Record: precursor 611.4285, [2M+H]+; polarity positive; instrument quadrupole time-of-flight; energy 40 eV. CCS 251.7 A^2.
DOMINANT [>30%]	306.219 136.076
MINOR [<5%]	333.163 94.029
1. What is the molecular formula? C17H27N3O2
2. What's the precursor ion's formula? C34H55N6O4+
3. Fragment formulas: 306.219 C17H28N3O2+, 136.076 C8H10NO+, 94.029 C5H4NO+
4. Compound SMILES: CC(C)n1cccc1C(=O)NC1CCC(=O)NC1C(C)(C)C
